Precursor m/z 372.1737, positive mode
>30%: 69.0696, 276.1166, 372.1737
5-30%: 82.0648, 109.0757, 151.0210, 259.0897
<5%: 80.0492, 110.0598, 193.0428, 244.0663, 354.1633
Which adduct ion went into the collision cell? [M+H]+. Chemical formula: C20H25N3O2S. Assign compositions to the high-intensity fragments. 354.1633 C20H24N3OS+, 276.1166 C14H18N3OS+, 259.0897 C14H15N2OS+, 244.0663 C13H12N2OS+, 193.0428 C9H9N2OS+, 110.0598 C6H8NO+, 82.0648 C5H8N+, 69.0696 C5H9+. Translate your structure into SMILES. COc1ccccc1-c1nnc(C2CCN(C(=O)C3CCCC3)CC2)s1. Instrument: Orbitrap ID-X. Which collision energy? merged NCE 20/30/60.
